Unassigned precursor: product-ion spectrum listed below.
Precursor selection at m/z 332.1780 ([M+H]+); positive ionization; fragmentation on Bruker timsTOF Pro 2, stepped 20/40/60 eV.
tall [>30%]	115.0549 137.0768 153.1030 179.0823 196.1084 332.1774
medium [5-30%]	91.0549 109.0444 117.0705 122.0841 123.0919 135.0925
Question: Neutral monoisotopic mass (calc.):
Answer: 331.1696
Question: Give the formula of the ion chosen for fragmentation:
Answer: C18H23FN3O2+
Question: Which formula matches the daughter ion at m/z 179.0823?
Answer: C9H11N2O2+
Question: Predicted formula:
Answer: C18H22FN3O2
Question: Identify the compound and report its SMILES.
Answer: Cc1cc(F)ccc1C(C)NC(=O)C1CCOC1c1nccn1C
Question: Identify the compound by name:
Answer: (2R,3R)-N-[(1S)-1-(4-fluoro-2-methylphenyl)ethyl]-2-(1-methyl-1H-imidazol-2-yl)oxolane-3-carboxamide
